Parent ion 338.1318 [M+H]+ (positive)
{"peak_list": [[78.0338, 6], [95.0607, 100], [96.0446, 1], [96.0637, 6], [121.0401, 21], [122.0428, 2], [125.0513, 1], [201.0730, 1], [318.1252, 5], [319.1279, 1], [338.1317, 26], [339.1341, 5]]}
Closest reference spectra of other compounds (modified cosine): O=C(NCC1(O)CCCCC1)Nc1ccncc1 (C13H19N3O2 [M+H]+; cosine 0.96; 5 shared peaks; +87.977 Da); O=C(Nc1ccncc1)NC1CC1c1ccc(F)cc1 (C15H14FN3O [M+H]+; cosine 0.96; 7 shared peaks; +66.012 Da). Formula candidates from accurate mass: C16H17F2N3O3 (+2.2 ppm), C13H24ClF4NS (-2.6 ppm), C11H15F4N7O (-8.6 ppm), C14H25FNO3PS (-9.4 ppm); 59 CHNOPSFCl formulas within 10 ppm. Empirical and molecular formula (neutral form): C16H17F2N3O3. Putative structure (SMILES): COc1ccc(CCNC(=O)Nc2ccncc2)cc1OC(F)F. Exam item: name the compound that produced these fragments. 3-{2-[3-(difluoromethoxy)-4-methoxyphenyl]ethyl}-1-(pyridin-4-yl)urea. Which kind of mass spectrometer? Bruker timsTOF Pro 2. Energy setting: 20/40/60 eV combined. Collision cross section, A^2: 174.1.
